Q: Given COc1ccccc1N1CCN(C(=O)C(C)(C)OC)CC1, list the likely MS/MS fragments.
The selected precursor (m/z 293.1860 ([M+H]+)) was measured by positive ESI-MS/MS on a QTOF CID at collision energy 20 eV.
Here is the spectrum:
293.1862 100, 193.1342 68, 73.0651 60, 261.1597 32, 233.1654 26, 190.1107 17, 191.1181 16, 218.1180 4
CCS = 172.1
